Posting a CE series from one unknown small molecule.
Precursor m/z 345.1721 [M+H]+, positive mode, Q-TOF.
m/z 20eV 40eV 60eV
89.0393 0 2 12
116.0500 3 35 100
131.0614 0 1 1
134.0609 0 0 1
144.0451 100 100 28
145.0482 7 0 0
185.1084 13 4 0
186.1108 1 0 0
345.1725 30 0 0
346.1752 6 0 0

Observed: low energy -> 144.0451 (C9H6NO+) base peak; high energy -> 116.0500 (C8H6N+) base peak.
{"fragments": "185.1084 C12H13N2+, 144.0451 C9H6NO+, 116.0500 C8H6N+, 89.0393 C7H5+", "formula": "C21H20N4O", "smiles": "c12cccc(C(=O)NC3CCN(c4ccc(C#N)cc4)CC3)c1[nH]cc2"}
